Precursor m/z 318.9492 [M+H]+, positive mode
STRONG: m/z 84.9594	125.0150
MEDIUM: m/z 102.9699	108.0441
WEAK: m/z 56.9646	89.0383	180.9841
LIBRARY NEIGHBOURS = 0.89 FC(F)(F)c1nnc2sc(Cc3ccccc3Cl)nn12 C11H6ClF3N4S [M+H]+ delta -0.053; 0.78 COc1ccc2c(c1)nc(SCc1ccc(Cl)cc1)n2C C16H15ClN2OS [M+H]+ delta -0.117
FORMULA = C10H8ClIN2
FRAGMENTS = 125.0150 C7H6Cl+; 89.0383 C7H5+
GROUPS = benzene ring; pyrazole; aryl chloride
SMILES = Clc1ccccc1Cn1cc(I)cn1
INSTRUMENT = Orbitrap ID-X
COLLISION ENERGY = NCE 60%
